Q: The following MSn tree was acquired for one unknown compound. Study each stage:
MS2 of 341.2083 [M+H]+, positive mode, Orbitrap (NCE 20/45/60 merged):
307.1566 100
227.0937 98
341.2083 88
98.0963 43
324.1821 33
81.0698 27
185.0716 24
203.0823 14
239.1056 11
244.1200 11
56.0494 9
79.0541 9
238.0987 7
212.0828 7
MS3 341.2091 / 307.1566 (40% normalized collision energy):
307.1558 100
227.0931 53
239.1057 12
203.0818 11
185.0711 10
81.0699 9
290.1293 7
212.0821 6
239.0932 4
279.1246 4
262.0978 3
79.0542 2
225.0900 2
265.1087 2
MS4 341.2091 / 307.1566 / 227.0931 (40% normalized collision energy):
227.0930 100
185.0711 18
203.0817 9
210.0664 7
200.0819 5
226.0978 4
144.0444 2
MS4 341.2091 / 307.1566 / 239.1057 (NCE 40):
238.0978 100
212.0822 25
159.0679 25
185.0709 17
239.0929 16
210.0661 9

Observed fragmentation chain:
C18H25N6O+, minus H6N2 gives C18H19N4O+, minus C6H8 gives C12H11N4O+
C18H25N6O+, minus H6N2 gives C18H19N4O+, minus C4H6N gives C14H13N3O+
Formula: C18H24N6O
Smiles: Cc1cccc(Nc2nc(NC3CCCCC3N)ncc2C(N)=O)c1
